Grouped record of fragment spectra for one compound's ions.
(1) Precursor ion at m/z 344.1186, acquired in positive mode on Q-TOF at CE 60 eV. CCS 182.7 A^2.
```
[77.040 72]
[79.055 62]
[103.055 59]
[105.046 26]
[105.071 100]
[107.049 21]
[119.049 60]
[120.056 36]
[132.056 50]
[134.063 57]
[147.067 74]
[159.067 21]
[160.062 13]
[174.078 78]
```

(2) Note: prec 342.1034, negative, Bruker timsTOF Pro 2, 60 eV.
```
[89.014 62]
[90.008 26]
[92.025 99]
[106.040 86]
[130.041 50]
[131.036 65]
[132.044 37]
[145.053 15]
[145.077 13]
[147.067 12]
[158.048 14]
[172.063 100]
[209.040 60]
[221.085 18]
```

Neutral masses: 343.1113 from 344.1186 as [M+H]+, 343.1107 from 342.1034 as [M-H]-.
Based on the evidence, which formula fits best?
C16H17N5O2S
What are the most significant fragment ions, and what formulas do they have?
from the [M-H]- precursor, 172.063 C8H6N5-; 145.053 C7H5N4-; 130.041 C7H4N3-; 92.025 C4H2N3-; 90.008 C4N3-
Elucidated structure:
Cc1ccc(C)c(S(=O)(=O)Nc2nccc(-c3cnn(C)c3)n2)c1
